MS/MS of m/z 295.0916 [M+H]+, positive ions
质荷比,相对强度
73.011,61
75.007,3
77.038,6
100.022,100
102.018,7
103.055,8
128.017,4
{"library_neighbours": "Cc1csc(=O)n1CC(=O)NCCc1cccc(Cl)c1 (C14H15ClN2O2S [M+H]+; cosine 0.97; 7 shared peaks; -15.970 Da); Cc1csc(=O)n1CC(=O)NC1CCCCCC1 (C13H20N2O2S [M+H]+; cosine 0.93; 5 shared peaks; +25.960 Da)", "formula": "C14H15FN2O2S", "fragments": "128.017 C5H6NOS+, 77.038 C6H5+", "smiles": "Cc1csc(=O)n1CC(=O)NCCc1ccc(F)cc1", "instrument": "Bruker timsTOF Pro 2", "collision_energy": "60 eV", "ccs": "160.3"}
